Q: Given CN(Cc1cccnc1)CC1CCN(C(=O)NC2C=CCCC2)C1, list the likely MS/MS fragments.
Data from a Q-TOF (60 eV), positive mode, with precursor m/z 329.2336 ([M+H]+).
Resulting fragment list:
65.0389: 7
79.0543: 6
81.0701: 11
82.0649: 3
84.0809: 7
92.0497: 100
94.0654: 18
135.0921: 8
CCS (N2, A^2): 180.4
